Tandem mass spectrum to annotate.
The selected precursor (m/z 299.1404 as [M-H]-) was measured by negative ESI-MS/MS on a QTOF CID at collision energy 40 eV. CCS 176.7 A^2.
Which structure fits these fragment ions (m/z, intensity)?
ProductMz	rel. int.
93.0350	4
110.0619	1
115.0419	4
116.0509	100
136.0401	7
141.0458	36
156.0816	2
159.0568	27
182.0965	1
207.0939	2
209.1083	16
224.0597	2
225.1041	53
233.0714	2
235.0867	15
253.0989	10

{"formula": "C17H20N2O3", "groups": "ester, amide, benzene ring, indole", "smiles": "CCOC(=O)C1(NC(=O)c2cc3ccccc3[nH]2)CCCC1"}
